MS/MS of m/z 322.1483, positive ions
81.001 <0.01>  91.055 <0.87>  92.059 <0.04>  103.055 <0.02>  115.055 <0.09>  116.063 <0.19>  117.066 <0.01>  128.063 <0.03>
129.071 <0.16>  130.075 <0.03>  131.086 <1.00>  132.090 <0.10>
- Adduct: [M+H]+
- Which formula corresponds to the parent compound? C17H23NO3S
- Write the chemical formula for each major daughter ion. 131.086 C10H11+, 129.071 C10H9+, 116.063 C9H8+, 115.055 C9H7+, 91.055 C7H7+
- Give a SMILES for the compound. CS(=O)(=O)CC1(CNC(=O)C2CCCc3ccccc32)CC1
- MS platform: Bruker timsTOF Pro 2
- Energy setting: 60 eV
- Collision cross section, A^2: 170.7
